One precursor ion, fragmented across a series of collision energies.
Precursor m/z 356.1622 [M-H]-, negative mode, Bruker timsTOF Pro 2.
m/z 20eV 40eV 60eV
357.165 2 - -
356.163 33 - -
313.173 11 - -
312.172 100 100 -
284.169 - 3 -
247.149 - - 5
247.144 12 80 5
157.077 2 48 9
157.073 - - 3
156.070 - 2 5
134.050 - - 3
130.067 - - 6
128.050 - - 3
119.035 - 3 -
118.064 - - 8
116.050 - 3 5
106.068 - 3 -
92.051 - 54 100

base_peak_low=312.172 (C18H22N3O2-); base_peak_high=92.051 (C6H6N-)
Exercise: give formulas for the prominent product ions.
312.172 C18H22N3O2-; 92.051 C6H6N-
Assigned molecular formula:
C19H23N3O4
Top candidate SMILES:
c1cc(-n2ncc(C(=O)O)c2C)ccc1C(=O)NC(C)C1CCOCC1
